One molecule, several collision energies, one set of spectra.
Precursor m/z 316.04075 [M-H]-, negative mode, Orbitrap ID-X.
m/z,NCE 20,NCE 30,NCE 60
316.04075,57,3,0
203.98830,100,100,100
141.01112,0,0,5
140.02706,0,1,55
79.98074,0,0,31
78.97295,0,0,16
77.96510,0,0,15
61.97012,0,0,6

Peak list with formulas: 203.98830 C7H7ClNO2S-, 79.98074 H2NO2S-, 78.97295 HNO2S-, 77.96510 NO2S-. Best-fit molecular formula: C13H16ClNO4S. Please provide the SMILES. c1(Cl)ccc(S(=O)(=O)NCC2(C(=O)O)CCC2)c(C)c1.
